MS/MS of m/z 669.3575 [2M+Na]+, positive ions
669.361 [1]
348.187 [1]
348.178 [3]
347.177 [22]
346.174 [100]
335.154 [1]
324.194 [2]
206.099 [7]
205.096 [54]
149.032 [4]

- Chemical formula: C16H25N3O4
- Fragment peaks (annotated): 346.174 C16H25N3NaO4+
- Output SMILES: Cc1cc(C(=O)N(CC(=O)O)C2CCOCC2)nn1C(C)(C)C
- Which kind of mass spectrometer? Bruker timsTOF Pro 2
- CE: 20/40/60 eV combined
- CCS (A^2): 260.6
